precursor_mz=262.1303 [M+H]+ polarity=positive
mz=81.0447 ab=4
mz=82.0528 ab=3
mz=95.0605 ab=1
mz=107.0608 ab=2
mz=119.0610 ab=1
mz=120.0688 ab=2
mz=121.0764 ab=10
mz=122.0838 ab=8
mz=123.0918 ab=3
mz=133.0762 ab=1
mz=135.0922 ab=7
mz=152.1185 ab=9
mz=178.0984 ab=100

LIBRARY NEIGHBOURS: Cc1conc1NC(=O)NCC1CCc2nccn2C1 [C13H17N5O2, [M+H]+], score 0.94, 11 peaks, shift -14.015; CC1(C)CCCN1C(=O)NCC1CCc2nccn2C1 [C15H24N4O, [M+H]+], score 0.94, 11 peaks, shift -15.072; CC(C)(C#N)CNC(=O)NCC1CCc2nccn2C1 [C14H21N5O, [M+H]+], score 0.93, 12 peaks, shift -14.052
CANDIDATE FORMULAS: C12H15N5O2 (+1.7 ppm), C12H23NOS2 (+3.5 ppm), C10H20N3O3P (-4.6 ppm), C11H20ClN3O2 (-5.3 ppm); 11 CHNOPSFCl formulas within 10 ppm
FORMULA: C12H15N5O2
PRECURSOR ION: C12H16N5O2+
SMILES: C(=O)(NCC1CCc2nccn2C1)Nc1ccon1
INSTRUMENT: Bruker timsTOF Pro 2
COLLISION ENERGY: 40 eV
CCS: 157.5
